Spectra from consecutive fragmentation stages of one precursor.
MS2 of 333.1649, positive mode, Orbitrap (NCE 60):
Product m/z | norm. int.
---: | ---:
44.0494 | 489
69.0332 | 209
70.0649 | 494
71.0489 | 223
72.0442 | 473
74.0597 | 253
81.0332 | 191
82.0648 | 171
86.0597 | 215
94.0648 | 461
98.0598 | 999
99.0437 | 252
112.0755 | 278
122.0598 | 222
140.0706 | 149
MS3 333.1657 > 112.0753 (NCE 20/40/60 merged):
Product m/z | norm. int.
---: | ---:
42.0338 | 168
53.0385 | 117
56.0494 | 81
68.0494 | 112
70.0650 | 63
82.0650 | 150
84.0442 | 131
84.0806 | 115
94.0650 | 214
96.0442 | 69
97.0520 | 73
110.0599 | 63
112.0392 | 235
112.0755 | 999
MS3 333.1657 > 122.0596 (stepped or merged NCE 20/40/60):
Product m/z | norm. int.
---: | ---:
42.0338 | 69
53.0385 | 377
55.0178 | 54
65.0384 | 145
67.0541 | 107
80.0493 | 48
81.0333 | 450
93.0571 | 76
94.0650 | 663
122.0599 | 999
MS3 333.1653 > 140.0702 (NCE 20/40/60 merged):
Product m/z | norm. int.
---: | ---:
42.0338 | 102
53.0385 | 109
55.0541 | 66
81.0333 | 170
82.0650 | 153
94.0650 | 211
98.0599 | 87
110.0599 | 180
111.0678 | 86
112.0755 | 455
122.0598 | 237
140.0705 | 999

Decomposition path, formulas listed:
C14H25N2O7+ -(C8H15NO6)-> C6H10NO+
C14H25N2O7+ -(C7H17NO6)-> C7H8NO+
C14H25N2O7+ -(C7H15NO5)-> C7H10NO2+
Adduct	[M+H]+
Formula	C14H24N2O7
Class	Organoheterocyclic compounds > Dioxanes > 1,4-dioxanes
Name	Spectinomycin
Smiles	CNC1C(O)C(NC)C2OC3(O)C(=O)CC(C)OC3OC2C1O
Main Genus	Streptomyces
